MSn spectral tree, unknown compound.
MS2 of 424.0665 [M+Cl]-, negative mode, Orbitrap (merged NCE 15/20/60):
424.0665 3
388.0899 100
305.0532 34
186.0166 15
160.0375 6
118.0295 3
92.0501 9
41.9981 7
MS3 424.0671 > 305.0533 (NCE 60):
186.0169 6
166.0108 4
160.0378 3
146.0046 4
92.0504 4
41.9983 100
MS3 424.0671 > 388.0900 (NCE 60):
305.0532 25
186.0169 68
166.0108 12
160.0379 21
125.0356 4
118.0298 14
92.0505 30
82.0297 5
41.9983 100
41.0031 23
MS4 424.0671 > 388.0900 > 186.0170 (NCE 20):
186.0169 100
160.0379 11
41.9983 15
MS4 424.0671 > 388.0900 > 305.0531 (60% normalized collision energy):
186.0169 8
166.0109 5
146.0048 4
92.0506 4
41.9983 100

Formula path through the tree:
C19H14ClF3N3O3- -(ClH)-> C19H13F3N3O3- -(C11H10N2O2)-> C8H3F3NO-
FORMULA: C19H14F3N3O3
SMILES: Cc1cc(C(=O)Nc2cccc(C(=O)Nc3cccc(C(F)(F)F)c3)c2)on1
